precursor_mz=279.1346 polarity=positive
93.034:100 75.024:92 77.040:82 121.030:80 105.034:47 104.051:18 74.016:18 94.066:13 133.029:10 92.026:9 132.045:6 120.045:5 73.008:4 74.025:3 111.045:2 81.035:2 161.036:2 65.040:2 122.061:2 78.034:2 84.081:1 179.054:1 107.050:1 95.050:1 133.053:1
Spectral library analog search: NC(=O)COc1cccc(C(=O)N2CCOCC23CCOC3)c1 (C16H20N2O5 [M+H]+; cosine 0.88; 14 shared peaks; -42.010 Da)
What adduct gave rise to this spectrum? [M+H]+
Give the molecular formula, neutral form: C14H18N2O4
Identify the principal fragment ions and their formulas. 121.030 C7H5O2+, 105.034 C7H5O+, 93.034 C6H5O+, 77.040 C6H5+, 75.024 C6H3+
Best-matching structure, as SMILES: c1cc(OCC(N)=O)cc(C(=O)N(C)C2(CO)CC2)c1
MS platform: Bruker timsTOF Pro 2
Energy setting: 60 eV
CCS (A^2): 162.6
